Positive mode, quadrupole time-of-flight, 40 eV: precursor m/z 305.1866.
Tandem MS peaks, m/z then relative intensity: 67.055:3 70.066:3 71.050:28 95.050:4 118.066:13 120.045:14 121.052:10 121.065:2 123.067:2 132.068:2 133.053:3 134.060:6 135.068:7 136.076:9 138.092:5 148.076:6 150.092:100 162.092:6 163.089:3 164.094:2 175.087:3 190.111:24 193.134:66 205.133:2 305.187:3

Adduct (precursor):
[M+H]+
Best-fit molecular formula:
C17H24N2O3
Predicted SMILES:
C1(CC(=O)O)(CN2CCN(c3ccccc3OC)CC2)CC1
